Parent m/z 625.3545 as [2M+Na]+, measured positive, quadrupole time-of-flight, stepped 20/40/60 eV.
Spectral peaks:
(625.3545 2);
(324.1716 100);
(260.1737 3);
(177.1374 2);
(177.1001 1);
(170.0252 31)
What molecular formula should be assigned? C14H27N3O2S. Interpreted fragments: 324.1716 C14H27N3NaO2S+, 170.0252 C5H9NNaO2S+. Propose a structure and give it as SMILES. CC(CS(C)=O)NC(=O)N1CCC(CN2CCCC2)C1.
